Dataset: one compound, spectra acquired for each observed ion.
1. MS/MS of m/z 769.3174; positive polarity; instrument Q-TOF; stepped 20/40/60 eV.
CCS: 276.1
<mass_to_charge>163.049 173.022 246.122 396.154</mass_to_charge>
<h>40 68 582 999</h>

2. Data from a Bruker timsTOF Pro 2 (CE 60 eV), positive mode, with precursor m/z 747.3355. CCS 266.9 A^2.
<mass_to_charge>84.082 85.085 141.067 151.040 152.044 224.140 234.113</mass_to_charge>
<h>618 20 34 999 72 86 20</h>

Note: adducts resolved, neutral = 373.1641 from 769.3174 as [2M+Na]+, 373.1641 from 747.3355 as [2M+H]+.
Q: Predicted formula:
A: C19H23N3O5
Q: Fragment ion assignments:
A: from the [2M+Na]+ precursor, 396.154 C19H23N3NaO5+, 246.122 C11H17N3NaO2+, 173.022 C8H6NaO3+, 163.049 C6H8N2NaO2+
Q: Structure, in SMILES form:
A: COc1ccc(C(=O)N2CCCCC2c2nnc(C3CCCO3)o2)c(O)c1
